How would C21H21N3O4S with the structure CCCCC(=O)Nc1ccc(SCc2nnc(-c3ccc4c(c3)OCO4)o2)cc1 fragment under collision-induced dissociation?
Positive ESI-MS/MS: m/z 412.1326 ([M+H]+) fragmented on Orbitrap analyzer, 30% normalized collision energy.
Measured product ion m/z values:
peaks = [(147.044, 30), (149.023, 36), (203.045, 100), (204.053, 9), (328.075, 20), (394.121, 8), (412.132, 13)]
